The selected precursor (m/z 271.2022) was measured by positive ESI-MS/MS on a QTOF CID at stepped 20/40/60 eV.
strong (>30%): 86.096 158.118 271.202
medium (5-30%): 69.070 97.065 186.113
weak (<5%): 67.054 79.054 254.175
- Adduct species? [M+H]+
- Best-fit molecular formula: C14H26N2O3
- Can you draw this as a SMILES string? CCCCC(N)C(=O)N1CCOC2(CCOCC2)C1
